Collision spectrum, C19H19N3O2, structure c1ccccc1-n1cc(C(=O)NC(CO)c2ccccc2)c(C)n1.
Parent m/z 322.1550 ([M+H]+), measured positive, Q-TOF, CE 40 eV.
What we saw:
77.0399:3[C6H5+] 103.0553:15[C8H7+] 116.0505:4[C8H6N+] 121.0660:2[C8H9O+] 144.0458:12[C9H6NO+] 159.0927:15[C10H11N2+] 185.0721:100[C11H9N2O+] 202.0985:4[C11H12N3O+]
CCS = 184.4
